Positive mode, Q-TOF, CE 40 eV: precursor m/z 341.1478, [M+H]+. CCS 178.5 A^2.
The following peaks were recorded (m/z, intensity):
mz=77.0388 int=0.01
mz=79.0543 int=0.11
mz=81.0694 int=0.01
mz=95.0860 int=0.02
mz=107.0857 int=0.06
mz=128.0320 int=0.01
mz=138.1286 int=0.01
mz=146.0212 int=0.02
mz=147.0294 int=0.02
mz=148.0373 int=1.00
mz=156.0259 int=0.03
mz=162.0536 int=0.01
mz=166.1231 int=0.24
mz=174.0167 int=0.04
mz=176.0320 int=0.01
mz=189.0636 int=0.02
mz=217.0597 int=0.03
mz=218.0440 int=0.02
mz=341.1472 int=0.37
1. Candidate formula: C17H19F3N2O2
2. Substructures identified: amide; pyridine; morpholine; trifluoromethyl
3. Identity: 4'-[3-(trifluoromethyl)pyridine-4-carbonyl]spiro[bicyclo[2.2.1]heptane-2,2'-morpholine]
4. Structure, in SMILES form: O=C(c1ccncc1C(F)(F)F)N1CCOC2(CC3CCC2C3)C1
